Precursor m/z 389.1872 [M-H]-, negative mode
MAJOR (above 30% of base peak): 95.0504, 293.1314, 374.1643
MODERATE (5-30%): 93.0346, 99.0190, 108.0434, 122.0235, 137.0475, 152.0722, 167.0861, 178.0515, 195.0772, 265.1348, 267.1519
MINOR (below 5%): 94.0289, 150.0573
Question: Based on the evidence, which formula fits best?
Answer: C24H26N2O3
Question: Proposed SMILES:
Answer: Cc1cc(C(=O)NCC(=O)NCCC(c2ccccc2)c2ccccc2)c(C)o1
Question: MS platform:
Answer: Bruker timsTOF Pro 2
Question: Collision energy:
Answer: 40 eV
Question: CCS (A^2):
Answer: 195.6
